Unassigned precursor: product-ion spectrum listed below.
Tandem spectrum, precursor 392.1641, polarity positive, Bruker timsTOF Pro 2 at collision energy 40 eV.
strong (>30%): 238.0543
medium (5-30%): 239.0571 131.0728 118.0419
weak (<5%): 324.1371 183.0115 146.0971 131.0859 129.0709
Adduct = [M+H]+
Neutral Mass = 391.1566
Precursor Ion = C19H26N3O4S+
Fragments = 324.1371 C15H22N3O3S+, 238.0543 C11H12NO3S+, 146.0971 C10H12N+, 131.0728 C9H9N+
Formula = C19H25N3O4S
Rdbe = 9
Groups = amide; sulfonamide; benzene ring; piperazine
Smiles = Cc1ccc(S(=O)(=O)NC2CC2)cc1C(=O)N1CCN(C(=O)C2CC2)CC1
